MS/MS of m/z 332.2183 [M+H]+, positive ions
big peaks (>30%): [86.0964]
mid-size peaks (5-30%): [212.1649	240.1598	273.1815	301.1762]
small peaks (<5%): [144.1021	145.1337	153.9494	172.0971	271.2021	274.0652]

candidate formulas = C15H29N3O5 (+0.9 ppm), C16H25N7O (-3.1 ppm), C18H28F3NO (-3.9 ppm); 7 CHNOPSFCl formulas within 5 ppm
formula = C15H29N3O5
fragments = 273.1815 C13H25N2O4+, 240.1598 C13H22NO3+, 86.0964 C5H12N+
smiles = CNC(=O)C(NC(=O)C(CC(C)C)C(O)C(=O)NO)C(C)(C)C
name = Marimastat
instrument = Orbitrap ID-X
collision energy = 20% (normalized)
